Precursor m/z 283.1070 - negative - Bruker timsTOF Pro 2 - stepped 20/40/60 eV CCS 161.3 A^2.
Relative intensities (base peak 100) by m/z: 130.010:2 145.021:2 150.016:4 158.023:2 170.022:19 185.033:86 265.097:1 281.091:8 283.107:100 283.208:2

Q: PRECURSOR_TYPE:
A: [M-H]-
Q: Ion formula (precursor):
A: C14H14F3N2O-
Q: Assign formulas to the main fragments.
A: 185.033 C8H4F3N2-, 170.022 C8H3F3N-, 150.016 C8H2F2N-
Q: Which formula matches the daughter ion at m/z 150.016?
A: C8H2F2N-
Q: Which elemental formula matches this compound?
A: C14H15F3N2O
Q: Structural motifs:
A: alcohol; aniline nitrogen; nitrile; benzene ring; trifluoromethyl
Q: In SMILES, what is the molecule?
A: N#Cc1ccc(NC2CCCCC2O)cc1C(F)(F)F
